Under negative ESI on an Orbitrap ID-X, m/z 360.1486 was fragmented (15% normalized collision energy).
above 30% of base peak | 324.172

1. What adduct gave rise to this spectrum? [M+Cl]-
2. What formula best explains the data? C19H23N3O2
3. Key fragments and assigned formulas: 324.172 C19H22N3O2-
4. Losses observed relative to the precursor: ClH (hydrogen chloride) to 324.172
5. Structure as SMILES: CCCN(CCC)C(=O)c1ccc(NC(=O)c2ccncc2)cc1
